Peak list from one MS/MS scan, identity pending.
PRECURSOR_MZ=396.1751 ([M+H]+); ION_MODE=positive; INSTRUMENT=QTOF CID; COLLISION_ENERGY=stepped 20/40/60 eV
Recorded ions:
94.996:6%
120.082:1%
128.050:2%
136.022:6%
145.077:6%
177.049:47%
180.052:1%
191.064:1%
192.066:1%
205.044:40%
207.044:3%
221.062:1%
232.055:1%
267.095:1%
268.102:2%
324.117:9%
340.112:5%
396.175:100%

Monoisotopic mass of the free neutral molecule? 395.1667
Ion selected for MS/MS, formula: C22H26N3O2S+
Interpreted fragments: 324.117 C18H18N3OS+; 205.044 C10H9N2OS+; 177.049 C9H9N2S+
What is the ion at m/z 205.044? C10H9N2OS+
From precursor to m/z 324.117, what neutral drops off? C4H8O
Chemical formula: C22H25N3O2S
Rings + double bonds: 12
Which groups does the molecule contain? amide, benzene ring, morpholine, thiophene, pyrimidine
Predicted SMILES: Cc1nc(C)c2c(C)c(C(=O)N3CC(c4ccccc4)OCC3(C)C)sc2n1
